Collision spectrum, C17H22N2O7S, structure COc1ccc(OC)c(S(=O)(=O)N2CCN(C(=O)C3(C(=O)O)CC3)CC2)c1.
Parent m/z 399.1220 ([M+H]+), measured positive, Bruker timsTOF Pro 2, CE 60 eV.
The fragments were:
77.0396(100)(C6H5+) 79.0554(22)(C6H7+) 83.0615(27)(C4H7N2+) 85.0765(28)(C4H9N2+) 92.0264(48)(C6H4O+) 94.0417(21)(C6H6O+) 95.0135(44)(C5H3O2+) 107.0498(75)(C7H7O+) 109.0655(44)(C7H9O+) 125.0607(22)(C7H9O2+) 152.0720(22)(C8H10NO2+) 163.0877(23)(C9H11N2O+)
Ion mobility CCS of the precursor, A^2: 187.5
